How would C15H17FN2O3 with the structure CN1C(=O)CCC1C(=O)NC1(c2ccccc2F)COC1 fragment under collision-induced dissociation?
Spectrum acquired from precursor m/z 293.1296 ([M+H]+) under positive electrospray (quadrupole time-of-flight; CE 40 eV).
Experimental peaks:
[70.0654,0.058]|[77.0386,0.056]|[98.0602,1.000]|[103.0544,0.292]|[109.0450,0.270]|[121.0453,0.050]|[123.0607,0.192]|[133.0451,0.104]|[135.0555,0.135]|[138.0710,0.034]|[150.0718,0.129]|[151.0551,0.144]
